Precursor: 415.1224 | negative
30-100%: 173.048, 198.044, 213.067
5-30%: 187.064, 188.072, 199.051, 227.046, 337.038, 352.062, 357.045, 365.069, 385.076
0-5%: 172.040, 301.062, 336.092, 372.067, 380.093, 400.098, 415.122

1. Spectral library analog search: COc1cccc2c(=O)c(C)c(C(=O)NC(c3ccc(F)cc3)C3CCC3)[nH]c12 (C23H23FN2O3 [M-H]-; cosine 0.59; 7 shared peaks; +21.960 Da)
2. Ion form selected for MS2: [M-H]-
3. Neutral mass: 416.1303
4. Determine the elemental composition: C22H22ClFN2O3
5. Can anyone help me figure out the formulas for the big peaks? 213.067 C12H9N2O2-; 198.044 C11H6N2O2-; 188.072 C11H10NO2-
6. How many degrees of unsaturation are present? 12
7. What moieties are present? amide; methoxy; benzene ring; pyridine; aryl fluoride; aryl chloride
8. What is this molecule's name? N-[1-(4-chloro-2-fluorophenyl)-2-methylpropyl]-8-methoxy-3-methyl-4-oxo-1,4-dihydroquinoline-2-carboxamide
9. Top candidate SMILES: c1(Cl)ccc(C(NC(=O)c2[nH]c3c(OC)cccc3c(=O)c2C)C(C)C)c(F)c1
10. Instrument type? Bruker timsTOF Pro 2
11. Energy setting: 40 eV
12. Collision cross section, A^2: 201.6
